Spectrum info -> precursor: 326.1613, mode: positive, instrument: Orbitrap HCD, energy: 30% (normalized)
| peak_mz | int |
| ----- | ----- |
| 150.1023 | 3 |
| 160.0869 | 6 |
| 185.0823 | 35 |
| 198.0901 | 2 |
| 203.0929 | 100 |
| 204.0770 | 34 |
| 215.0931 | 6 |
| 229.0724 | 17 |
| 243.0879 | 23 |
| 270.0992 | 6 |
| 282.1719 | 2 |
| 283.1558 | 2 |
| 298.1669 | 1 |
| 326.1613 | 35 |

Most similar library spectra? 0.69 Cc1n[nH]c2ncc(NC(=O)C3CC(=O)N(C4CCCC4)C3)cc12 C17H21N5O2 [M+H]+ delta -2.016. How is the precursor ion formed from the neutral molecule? [M+H]+. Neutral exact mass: 325.1539. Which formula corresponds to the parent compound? C17H19N5O2. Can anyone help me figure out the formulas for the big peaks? 270.0992 C13H12N5O2+, 203.0929 C10H11N4O+, 185.0823 C10H9N4+. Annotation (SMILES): CC(C)(C)c1cc(NC(=O)c2ccc3nc(C4CC4)cn3n2)on1.
